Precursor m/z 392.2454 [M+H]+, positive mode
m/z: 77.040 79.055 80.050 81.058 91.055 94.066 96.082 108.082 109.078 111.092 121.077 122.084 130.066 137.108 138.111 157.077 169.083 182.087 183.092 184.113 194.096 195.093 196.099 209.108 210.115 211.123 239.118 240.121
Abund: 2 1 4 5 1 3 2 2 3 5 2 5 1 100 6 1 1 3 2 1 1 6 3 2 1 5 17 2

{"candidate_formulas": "C23H29N5O (+2.3 ppm), C19H35ClFN3O2 (-5.3 ppm), C20H33N5OS (-6.3 ppm); 33 CHNOPSFCl formulas within 10 ppm", "formula": "C23H29N5O", "smiles": "Cc1nn(C)c(C)c1C(C)NC(=O)c1nn(-c2ccccc2)c2c1CCCCC2", "instrument": "Bruker timsTOF Pro 2", "collision_energy": "60 eV", "ccs": "209.5"}
